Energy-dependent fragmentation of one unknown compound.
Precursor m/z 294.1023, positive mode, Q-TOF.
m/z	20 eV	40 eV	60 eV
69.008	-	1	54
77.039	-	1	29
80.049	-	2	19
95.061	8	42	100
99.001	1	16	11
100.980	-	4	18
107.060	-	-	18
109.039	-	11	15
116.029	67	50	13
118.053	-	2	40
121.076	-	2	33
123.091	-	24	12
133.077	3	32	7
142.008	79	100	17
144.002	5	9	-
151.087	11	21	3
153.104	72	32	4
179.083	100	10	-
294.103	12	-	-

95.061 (C5H7N2+) becomes the base peak at high energy, while 179.083 (C9H11N2O2+) holds that role at low energy.
ADDUCT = [M+H]+
FORMULA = C12H15N5O2S
SMILES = Cc1nnc(NC(=O)C2CCOC2c2cnn(C)c2)s1
